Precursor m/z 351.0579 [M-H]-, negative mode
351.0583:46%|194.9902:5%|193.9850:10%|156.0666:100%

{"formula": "C16H17ClN2O3S", "precursor_ion": "C16H16ClN2O3S-", "rdbe": "9", "smiles": "CC1OCCC1(O)CNC(=O)c1cnc(-c2ccccc2Cl)s1", "name": "2-(2-chlorophenyl)-N-[(3-hydroxy-2-methyloxolan-3-yl)methyl]-1,3-thiazole-5-carboxamide", "instrument": "Bruker timsTOF Pro 2", "collision_energy": "20/40/60 eV combined", "ccs": "195.3"}
